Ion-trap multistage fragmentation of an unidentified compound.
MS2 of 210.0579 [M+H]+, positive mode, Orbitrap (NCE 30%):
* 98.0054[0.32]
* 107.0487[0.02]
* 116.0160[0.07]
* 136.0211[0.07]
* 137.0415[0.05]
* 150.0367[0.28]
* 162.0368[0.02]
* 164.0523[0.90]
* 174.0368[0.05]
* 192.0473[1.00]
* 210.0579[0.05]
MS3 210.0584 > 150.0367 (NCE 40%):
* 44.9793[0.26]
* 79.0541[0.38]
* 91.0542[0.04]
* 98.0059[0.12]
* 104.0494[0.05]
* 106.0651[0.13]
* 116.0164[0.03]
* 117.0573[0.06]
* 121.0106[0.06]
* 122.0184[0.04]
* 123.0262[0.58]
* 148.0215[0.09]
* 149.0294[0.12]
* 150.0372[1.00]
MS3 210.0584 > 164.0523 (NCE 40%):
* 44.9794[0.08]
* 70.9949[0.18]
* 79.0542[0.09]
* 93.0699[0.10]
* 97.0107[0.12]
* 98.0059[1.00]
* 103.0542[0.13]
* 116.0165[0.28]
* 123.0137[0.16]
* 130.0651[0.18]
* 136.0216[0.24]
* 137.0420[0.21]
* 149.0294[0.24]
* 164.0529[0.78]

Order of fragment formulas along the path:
C10H12NO2S+ -(C2H4O2)-> C8H8NS+
C10H12NO2S+ -(CH2O2)-> C9H10NS+
What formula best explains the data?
C10H11NO2S
Top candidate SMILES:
O=C(O)C1C2CCC1(c1cscn1)C2
